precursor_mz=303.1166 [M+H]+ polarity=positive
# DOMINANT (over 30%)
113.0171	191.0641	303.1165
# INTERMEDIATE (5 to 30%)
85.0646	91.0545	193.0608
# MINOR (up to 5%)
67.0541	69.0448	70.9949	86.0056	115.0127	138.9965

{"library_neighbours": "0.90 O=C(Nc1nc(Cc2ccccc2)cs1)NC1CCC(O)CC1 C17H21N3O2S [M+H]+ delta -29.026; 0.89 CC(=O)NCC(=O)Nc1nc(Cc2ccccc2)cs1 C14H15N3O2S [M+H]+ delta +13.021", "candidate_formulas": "C16H18N2O2S (+1.4 ppm), C14H23O3PS (-4.1 ppm), C8H15ClN10O (-8.5 ppm), C9H18F3N4O2P (-8.7 ppm), C13H22N2O2S2 (-9.8 ppm); 49 CHNOPSFCl formulas within 10 ppm", "formula": "C16H18N2O2S", "fragments": "191.0641 C10H11N2S+; 113.0171 C4H5N2S+; 91.0545 C7H7+", "rdbe": "9", "groups": "amide; benzene ring; thiazole", "smiles": "O=C(Nc1nc(Cc2ccccc2)cs1)C1CCOCC1", "name": "N-(4-benzyl-1,3-thiazol-2-yl)oxane-4-carboxamide", "instrument": "Bruker timsTOF Pro 2", "collision_energy": "stepped 20/40/60 eV", "ccs": "171.8"}
